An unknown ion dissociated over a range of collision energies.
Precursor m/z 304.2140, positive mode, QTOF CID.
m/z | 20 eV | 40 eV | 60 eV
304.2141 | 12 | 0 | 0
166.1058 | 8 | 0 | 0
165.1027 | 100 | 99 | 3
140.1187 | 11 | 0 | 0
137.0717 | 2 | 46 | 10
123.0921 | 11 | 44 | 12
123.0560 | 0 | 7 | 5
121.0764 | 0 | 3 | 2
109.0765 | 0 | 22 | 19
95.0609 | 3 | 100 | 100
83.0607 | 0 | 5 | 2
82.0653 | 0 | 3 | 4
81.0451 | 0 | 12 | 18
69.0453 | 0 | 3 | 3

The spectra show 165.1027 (C9H13N2O+) as the strongest signal at low energy, with 95.0609 (C5H7N2+) taking its place at high energy.
Adduct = [M+H]+
Fragments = 165.1027 C9H13N2O+, 140.1187 C7H14N3+, 137.0717 C7H9N2O+, 123.0921 C7H11N2+, 109.0765 C6H9N2+, 95.0609 C5H7N2+, 81.0451 C4H5N2+
Formula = C16H25N5O
Smiles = CC(CCn1cccn1)NC1CCCOC1c1cnn(C)c1
Name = (2R,3S)-2-(1-methyl-1H-pyrazol-4-yl)-N-[4-(1H-pyrazol-1-yl)butan-2-yl]oxan-3-amine
